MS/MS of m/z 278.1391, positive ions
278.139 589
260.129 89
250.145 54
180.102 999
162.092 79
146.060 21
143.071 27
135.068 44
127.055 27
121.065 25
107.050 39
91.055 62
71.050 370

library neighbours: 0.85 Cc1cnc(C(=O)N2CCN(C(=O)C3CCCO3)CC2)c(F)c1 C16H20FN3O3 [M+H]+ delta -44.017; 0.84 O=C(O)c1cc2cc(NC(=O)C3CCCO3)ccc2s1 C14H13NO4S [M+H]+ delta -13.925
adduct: [M+H]+
formula: C15H19NO4
fragments: 260.129 C15H18NO3+, 180.102 C10H14NO2+, 162.092 C10H12NO+, 91.055 C7H7+, 71.050 C4H7O+
diagnostic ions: 91.055 = benzyl/tropylium
smiles: O=C(C1CCCO1)N1CCOC(c2cccc(O)c2)C1
instrument: Bruker timsTOF Pro 2
collision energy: 20/40/60 eV combined
ccs: 165.8
